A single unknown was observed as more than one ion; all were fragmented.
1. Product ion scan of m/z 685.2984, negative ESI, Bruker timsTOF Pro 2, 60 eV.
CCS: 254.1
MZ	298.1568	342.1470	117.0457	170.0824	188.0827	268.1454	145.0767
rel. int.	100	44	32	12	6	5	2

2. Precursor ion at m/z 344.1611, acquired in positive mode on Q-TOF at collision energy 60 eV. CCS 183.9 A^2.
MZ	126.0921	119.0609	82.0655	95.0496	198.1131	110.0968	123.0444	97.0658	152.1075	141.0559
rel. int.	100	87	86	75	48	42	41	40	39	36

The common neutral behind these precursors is 343.1528 from 685.2984 as [2M-H]-; 343.1538 from 344.1611 as [M+H]+.
FORMULA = C18H21N3O4
FRAGMENTS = from the [M+H]+ precursor, 198.1131 C10H16NO3+; 126.0921 C7H12NO+; 119.0609 C7H7N2+; 95.0496 C6H7O+; 82.0655 C5H8N+
SMILES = CC(C(=O)N1CC2COCCC2(C(=O)O)C1)n1cnc2ccccc21
